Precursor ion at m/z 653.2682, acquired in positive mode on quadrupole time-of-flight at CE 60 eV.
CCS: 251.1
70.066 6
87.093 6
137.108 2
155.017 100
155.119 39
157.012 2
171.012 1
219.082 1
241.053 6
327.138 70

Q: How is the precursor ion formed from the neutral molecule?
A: [2M+H]+
Q: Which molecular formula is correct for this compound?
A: C15H22N2O4S
Q: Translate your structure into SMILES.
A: S(=O)(=O)(CC(C)C(=O)N1CCC(N)C1)c1ccc(OC)cc1
